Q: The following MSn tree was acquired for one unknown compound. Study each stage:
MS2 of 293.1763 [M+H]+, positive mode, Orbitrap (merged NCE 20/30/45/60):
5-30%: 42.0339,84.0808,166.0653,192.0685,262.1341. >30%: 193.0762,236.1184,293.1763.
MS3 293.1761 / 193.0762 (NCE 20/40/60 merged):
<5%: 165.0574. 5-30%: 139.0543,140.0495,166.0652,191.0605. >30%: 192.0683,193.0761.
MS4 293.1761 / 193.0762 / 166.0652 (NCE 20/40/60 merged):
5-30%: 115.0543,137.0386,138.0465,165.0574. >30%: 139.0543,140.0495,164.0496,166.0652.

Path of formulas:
C18H21N4+, minus C5H12N2 gives C13H9N2+, minus CHN gives C12H8N+
Molecular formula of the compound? C18H20N4. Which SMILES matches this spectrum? CN1CCN(C2=Nc3ccccc3Nc3ccccc32)CC1. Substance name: Deschloroclozapine.
